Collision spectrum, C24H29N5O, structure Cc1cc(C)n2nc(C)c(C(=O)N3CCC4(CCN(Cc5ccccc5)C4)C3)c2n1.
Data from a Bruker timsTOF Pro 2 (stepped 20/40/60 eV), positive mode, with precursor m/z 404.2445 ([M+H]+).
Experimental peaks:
mz,intensity,formula
91.055,294,C7H7+
110.097,46,C7H12N+
133.077,29,C8H9N2+
153.103,113,C8H13N2O+
160.088,27,C9H10N3+
188.083,999,C10H10N3O+
404.246,911,C24H30N5O+
CCS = 201.0
